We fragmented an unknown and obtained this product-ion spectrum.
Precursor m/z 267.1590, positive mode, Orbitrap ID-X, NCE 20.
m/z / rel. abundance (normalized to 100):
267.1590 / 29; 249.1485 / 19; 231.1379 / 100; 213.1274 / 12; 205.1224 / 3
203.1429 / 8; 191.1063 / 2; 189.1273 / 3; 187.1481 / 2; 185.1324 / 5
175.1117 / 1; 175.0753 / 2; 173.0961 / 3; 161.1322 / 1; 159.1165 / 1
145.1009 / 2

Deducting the [M+H]+ adduct from the precursor gives 267.1590 - 1.0073 = 266.1517 Da.
With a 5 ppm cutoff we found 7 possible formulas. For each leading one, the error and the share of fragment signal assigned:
C15H22O4 -0.3 ppm, 26%
C13H24F2OS +0.5 ppm, 11%
C10H23ClN4O2 +2.9 ppm, 2%
C9H23N4O3P +3.6 ppm, 7%
C16H23FS +4.8 ppm, 7%
m/z 203.1429 unexplained by C13H24F2OS; explained by C15H22O4 as C14H19O+.
With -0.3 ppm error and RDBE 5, C15H22O4 fits the fragments better than the alternatives.
Fragments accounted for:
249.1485 C15H21O3+, loss of water (H2O)
231.1379 C15H19O2+, loss of two waters (H4O2)
213.1274 C15H17O+, loss of H6O3
203.1429 C14H19O+, loss of CH4O3
189.1273 C13H17O+, loss of C2H6O3
185.1324 C14H17+, loss of CH6O4
Here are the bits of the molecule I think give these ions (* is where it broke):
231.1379 *C1(C)CCC2C1CC1=C(C)C(=O)OC1CC2(*)C
The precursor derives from Zedoalactone c (C15H22O4), SMILES CC1=C2CC3C(CCC3(C)O)C(C)(O)CC2OC1=O.
